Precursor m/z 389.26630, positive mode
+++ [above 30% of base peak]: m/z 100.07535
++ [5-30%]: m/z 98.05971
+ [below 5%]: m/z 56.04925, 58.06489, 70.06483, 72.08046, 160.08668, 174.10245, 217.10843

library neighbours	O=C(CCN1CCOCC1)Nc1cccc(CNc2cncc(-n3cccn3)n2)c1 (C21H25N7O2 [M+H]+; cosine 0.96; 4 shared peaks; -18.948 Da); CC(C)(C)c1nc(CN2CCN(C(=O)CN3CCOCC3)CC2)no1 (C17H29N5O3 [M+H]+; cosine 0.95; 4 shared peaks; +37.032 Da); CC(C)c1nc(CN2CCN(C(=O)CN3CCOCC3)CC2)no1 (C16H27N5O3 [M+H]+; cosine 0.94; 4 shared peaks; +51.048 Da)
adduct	[M+H]+
candidate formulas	C20H32N6O2 (+0.9 ppm), C17H33FN6O3 (-2.0 ppm), C17H36ClF3N4 (+2.5 ppm), C15H32F4N6O (+4.3 ppm); 17 CHNOPSFCl formulas within 5 ppm
formula	C20H32N6O2
fragments	100.07535 C5H10NO+; 98.05971 C5H8NO+
rdbe	8
smiles	CN1CC(c2ccnc(N)n2)C2(C1)CN(C(=O)C(C)(C)CN1CCOCC1)C2
instrument	Orbitrap ID-X
collision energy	NCE 45
